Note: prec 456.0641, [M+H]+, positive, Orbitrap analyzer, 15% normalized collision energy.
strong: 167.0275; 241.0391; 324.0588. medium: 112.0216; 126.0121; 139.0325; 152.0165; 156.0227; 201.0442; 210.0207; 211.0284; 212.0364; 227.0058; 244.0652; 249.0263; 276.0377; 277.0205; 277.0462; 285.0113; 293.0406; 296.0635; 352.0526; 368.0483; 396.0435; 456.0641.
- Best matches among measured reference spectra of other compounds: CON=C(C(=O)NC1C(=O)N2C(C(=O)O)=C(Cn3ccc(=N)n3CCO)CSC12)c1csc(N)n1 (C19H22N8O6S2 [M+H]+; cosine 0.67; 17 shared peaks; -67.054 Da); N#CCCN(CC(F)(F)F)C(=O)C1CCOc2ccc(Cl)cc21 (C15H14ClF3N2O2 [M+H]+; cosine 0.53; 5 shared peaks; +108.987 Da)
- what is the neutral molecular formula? C16H17N5O7S2
- Which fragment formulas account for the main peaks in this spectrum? 396.0435 C14H14N5O5S2+; 324.0588 C12H14N5O2S2+; 241.0391 C8H9N4O3S+; 167.0275 C7H7N2OS+; 156.0227 C5H6N3OS+; 152.0165 C7H6NOS+; 126.0121 C4H4N3S+; 112.0216 C5H6NS+
- What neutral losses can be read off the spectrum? C2H4O2 (acetic acid) to 396.0435
- What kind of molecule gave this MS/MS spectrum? Beta lactams
- Biosynthetic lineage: Amino acids and Peptides / β-lactams / Cephalosporins
- Can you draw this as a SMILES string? CON=C(C(=O)NC1C(=O)N2C(C(=O)O)=C(COC(C)=O)CSC12)c1csc(N)n1
- Identify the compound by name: cefotaxime
- Found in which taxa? Melodinus khasianus, Melodinus cochinchinensis
